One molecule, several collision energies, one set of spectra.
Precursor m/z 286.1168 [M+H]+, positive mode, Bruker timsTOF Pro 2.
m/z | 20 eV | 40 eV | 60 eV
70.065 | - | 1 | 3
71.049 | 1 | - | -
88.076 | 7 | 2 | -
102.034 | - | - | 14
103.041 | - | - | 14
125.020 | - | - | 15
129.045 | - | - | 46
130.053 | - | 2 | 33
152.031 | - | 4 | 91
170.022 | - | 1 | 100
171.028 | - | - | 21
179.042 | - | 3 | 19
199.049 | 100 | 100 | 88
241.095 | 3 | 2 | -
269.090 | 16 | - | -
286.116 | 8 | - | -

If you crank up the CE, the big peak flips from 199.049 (C9H6F3N2+) to 170.022 (C8H3F3N+).
FRAGMENTS	269.090 C13H12F3N2O+, 199.049 C9H6F3N2+, 179.042 C9H5F2N2+, 170.022 C8H3F3N+, 152.031 C8H4F2N+, 130.053 C8H6N2+, 129.045 C8H5N2+, 125.020 C7H3F2+
FORMULA	C13H14F3N3O
SMILES	CC(C)(CNc1ccc(C#N)c(C(F)(F)F)c1)C(N)=O
